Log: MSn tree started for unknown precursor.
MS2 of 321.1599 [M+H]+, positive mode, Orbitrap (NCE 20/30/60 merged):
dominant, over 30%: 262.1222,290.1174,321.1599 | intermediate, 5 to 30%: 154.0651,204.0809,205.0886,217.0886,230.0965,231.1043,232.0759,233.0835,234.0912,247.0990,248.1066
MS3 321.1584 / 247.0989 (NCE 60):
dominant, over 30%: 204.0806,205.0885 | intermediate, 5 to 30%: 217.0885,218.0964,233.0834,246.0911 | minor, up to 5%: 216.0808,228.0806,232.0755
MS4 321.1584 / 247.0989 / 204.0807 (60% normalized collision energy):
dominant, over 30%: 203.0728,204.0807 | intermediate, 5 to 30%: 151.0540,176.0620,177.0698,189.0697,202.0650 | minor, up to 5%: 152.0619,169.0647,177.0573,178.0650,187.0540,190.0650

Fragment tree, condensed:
C20H21N2O2+, minus C3H8NO gives C17H13NO+, minus C2H3O gives C15H10N+
What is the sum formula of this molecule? C20H20N2O2
Connectivity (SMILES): COc1cccc(-c2[nH]c3ccccc3c2C2CCC(=O)N2C)c1
